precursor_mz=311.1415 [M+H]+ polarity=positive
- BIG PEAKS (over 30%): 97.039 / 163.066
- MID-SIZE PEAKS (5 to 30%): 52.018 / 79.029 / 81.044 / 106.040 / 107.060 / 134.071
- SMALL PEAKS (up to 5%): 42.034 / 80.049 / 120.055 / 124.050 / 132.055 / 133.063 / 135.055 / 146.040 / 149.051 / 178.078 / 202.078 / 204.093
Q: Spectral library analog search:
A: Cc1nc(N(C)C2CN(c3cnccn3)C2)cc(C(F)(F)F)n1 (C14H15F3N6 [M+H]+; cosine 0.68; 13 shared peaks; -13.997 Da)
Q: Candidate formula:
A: C16H15FN6
Q: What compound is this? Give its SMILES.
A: CN(c1ncnc2ccc(F)cc12)C1CN(c2cnccn2)C1
Q: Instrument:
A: Orbitrap ID-X
Q: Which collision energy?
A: 60% (normalized)
